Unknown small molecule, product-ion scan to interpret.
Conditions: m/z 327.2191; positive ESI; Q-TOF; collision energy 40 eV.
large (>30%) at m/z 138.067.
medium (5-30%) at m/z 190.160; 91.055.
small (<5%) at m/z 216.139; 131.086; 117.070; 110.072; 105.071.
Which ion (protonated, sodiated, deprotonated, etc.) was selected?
[M+H]+
Q: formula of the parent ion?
C19H27N4O+
Which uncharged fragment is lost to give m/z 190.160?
C6H7N3O
Identify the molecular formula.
C19H26N4O
Substructures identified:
urea; benzene ring; piperidine; pyrazole
Which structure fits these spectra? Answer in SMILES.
c1ccccc1C1CN(C(=O)Nc2c(C)cnn2C)CCC1(C)C
Name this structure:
N-(1,4-dimethyl-1H-pyrazol-5-yl)-4,4-dimethyl-3-phenylpiperidine-1-carboxamide
